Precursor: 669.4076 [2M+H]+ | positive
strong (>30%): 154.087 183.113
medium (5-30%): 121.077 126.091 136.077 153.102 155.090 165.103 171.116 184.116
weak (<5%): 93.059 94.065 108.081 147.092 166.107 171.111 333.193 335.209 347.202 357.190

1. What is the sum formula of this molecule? C17H26N4O3
2. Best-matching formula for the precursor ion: C34H53N8O6+
3. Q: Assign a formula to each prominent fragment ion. 183.113 C9H15N2O2+; 165.103 C9H13N2O+; 154.087 C8H12NO2+; 153.102 C8H13N2O+; 147.092 C9H11N2+; 136.077 C8H10NO+; 126.091 C7H12NO+; 121.077 C7H9N2+
4. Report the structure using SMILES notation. O=C(NCC1CCCOC1c1cn[nH]c1)N1CCC2CCC(O)C21
5. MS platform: Bruker timsTOF Pro 2
6. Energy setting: 60 eV
7. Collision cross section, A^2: 260.6
